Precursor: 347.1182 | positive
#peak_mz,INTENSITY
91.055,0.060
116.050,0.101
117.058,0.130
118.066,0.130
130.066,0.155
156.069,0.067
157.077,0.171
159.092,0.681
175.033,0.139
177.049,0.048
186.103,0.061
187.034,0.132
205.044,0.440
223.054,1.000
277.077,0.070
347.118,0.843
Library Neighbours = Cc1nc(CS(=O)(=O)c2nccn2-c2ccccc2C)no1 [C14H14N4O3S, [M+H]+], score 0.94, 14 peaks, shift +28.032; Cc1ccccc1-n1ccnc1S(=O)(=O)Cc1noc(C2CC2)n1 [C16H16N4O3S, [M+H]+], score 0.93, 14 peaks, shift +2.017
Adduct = [M+H]+
Formula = C16H18N4O3S
Fragments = 223.054 C10H11N2O2S+, 205.044 C10H9N2OS+, 175.033 C9H7N2S+, 159.092 C10H11N2+, 157.077 C10H9N2+
Smiles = Cc1ccccc1-n1ccnc1S(=O)(=O)Cc1noc(C(C)C)n1
Instrument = Bruker timsTOF Pro 2
Collision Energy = stepped 20/40/60 eV
Ccs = 176.2
